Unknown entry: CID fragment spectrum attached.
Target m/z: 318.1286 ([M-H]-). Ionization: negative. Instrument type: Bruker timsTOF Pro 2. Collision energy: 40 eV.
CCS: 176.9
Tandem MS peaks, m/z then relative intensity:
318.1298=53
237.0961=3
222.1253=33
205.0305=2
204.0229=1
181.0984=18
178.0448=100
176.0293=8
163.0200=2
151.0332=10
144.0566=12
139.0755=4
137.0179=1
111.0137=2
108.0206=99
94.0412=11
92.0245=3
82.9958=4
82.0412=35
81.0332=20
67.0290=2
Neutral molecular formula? C16H21N3O2S
Which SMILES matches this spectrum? CCC1CC(C(=O)Nc2ccnn2Cc2ccsc2)CCO1
Library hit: 2-ethyl-N-{1-[(thiophen-3-yl)methyl]-1H-pyrazol-5-yl}oxane-4-carboxamide
